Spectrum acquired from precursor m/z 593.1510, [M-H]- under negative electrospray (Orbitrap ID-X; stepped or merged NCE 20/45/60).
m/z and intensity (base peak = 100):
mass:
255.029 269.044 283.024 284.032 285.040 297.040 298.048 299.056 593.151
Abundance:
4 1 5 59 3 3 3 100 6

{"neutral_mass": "594.1585", "formula": "C27H30O15", "np_class": "Shikimates and Phenylpropanoids > Flavonoids", "groups": "phenol; alcohol; methoxy; glycoside; benzene ring", "name": "3'-Methoxyapiin", "smiles": "COc1cc(-c2cc(=O)c3c(O)cc(OC4OC(CO)C(O)C(O)C4OC4OCC(O)(CO)C4O)cc3o2)ccc1O", "reported_from": "Apium graveolens"}
